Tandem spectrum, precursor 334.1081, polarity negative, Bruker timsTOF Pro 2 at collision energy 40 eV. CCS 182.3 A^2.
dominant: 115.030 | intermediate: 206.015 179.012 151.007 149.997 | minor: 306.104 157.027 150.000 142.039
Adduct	[M-H]-
Neutral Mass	335.1149
Fragments	179.012 C7H4ClN4-
Formula	C15H18ClN5O2
Rdbe	9
Smiles	CC1(C)OCCC1CNC(=O)c1ccc(-n2cnnn2)cc1Cl
Name	2-chloro-N-[(2,2-dimethyloxolan-3-yl)methyl]-4-(1H-1,2,3,4-tetrazol-1-yl)benzamide
